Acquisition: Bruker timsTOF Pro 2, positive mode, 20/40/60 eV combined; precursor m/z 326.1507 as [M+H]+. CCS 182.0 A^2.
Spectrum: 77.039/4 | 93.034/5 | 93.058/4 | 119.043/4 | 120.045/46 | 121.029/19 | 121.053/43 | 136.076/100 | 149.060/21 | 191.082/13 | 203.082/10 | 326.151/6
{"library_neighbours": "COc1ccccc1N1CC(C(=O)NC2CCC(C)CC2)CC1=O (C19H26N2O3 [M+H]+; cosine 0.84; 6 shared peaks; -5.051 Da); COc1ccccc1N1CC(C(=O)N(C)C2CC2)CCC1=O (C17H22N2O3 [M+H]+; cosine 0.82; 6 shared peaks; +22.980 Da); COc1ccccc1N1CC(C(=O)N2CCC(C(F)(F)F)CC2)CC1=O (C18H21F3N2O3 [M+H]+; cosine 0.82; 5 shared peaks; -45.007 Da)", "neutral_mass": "325.1426", "candidate_formulas": "C18H19N3O3 (+2.4 ppm), C12H20N7O2P (+5.6 ppm), C13H25F2N3S2 (-7.3 ppm); 39 CHNOPSFCl formulas within 10 ppm", "formula": "C18H19N3O3", "fragments": "136.076 C8H10NO+; 121.053 C7H7NO+; 120.045 C7H6NO+", "smiles": "CCOc1ccc(-c2nnc(CNc3ccccc3OC)o2)cc1"}
